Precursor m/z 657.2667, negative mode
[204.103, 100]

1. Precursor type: [2M-H]-
2. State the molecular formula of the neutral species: C17H19N3O4
3. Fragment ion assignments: 204.103 C12H14NO2-
4. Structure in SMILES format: O=C(O)Cn1ccc(NC(=O)c2ccc(OC3CCCC3)cc2)n1
5. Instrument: Bruker timsTOF Pro 2
6. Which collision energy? 60 eV
7. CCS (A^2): 256.5
